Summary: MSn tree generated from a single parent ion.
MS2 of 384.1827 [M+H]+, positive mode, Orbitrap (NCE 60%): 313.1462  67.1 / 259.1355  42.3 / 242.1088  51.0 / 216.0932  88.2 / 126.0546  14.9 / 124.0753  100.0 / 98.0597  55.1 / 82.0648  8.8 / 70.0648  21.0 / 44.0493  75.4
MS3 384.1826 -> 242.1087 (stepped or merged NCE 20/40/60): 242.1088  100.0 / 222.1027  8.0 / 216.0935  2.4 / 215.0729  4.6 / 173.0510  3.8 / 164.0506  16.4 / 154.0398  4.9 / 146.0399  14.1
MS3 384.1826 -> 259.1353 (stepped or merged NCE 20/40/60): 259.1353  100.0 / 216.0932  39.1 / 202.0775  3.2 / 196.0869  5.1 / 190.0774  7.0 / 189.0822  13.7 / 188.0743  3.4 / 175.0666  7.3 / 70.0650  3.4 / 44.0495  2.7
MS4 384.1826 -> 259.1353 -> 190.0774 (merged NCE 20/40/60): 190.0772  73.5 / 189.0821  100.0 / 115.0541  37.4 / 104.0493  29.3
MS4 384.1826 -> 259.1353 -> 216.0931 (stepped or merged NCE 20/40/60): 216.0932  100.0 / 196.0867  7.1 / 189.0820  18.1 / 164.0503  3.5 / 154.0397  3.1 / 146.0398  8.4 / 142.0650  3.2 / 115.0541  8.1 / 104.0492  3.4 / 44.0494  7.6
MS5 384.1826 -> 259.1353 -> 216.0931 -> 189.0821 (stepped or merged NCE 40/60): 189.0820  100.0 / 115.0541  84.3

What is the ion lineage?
C20H23FN5O2+ -(C6H10N2O2)-> C14H13FN3+
C20H23FN5O2+ -(C6H7NO2)-> C14H16FN4+ -(C4H7N)-> C10H9FN3+
C20H23FN5O2+ -(C6H7NO2)-> C14H16FN4+ -(C2H5N)-> C12H11FN3+ -(CHN)-> C11H10FN2+
FORMULA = C20H22FN5O2
NAME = 4-[4-(5-Fluoro-6-phenylpyrimidin-4-yl)piperazine-1-carbonyl]-1-methylpyrrolidin-2-one
SMILES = C1CN(c2ncnc(-c3ccccc3)c2F)CCN1C(=O)C1CC(=O)N(C)C1
